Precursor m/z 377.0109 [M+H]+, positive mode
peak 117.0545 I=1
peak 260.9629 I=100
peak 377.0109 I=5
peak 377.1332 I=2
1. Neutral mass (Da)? 376.0032
2. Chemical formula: C11H13IN4O3
3. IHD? 7
4. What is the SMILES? Nc1ncnc2c1c(I)cn2C1CC(O)C(CO)O1
5. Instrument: Orbitrap ID-X
6. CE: 20% (normalized)
